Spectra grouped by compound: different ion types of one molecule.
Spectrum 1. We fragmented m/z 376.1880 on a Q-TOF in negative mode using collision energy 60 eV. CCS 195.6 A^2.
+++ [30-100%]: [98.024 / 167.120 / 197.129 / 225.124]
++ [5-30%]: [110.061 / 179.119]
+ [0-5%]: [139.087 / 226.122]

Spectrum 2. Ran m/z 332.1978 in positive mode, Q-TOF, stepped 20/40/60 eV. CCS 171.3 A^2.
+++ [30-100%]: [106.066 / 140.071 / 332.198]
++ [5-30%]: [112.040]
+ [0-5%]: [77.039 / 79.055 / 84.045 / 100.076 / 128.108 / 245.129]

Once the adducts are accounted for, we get 331.1898 from 376.1880 as [M+HCOO]-; 331.1905 from 332.1978 as [M+H]+.
{"formula": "C18H25N3O3", "fragments": "from the [M+HCOO]- precursor, 225.124 C11H17N2O3-, 197.129 C10H17N2O2-, 179.119 C10H15N2O-, 167.120 C9H15N2O-, 98.024 C4H4NO2-", "smiles": "C(CCN1CCOCC1)NC(=O)C1CC(=O)N(c2ccccc2)C1", "name": "N-[3-(morpholin-4-yl)propyl]-5-oxo-1-phenylpyrrolidine-3-carboxamide"}
